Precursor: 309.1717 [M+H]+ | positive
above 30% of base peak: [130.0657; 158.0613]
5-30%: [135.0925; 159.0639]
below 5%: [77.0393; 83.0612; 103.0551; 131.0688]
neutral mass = 308.1637
formula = C18H20N4O
fragments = 158.0613 C10H8NO+; 135.0925 C8H11N2+; 130.0657 C9H8N+
smiles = Cn1nccc1C1CCCN1C(=O)c1cccc2c1ccn2C
instrument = Bruker timsTOF Pro 2
collision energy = 40 eV
ccs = 178.3
